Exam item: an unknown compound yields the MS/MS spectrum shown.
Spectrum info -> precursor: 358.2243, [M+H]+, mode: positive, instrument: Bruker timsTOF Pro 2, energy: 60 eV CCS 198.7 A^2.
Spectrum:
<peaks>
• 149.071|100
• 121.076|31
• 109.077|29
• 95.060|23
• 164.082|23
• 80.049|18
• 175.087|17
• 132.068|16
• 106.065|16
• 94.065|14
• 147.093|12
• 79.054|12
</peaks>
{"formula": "C19H27N5O2", "smiles": "CC1Cc2c(nn(C)c2C(=O)N2CCC(c3cncn3C)CC2)C(C)O1"}
